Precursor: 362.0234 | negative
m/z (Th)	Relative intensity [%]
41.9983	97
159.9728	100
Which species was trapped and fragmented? [M+Cl]-. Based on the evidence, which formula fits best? C14H15Cl2N3O2. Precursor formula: C14H15Cl3N3O2-. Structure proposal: Clc1ccc(NC(=O)NCC(O)c2cccn2C)cc1Cl. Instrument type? Orbitrap ID-X. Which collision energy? 60% (normalized).
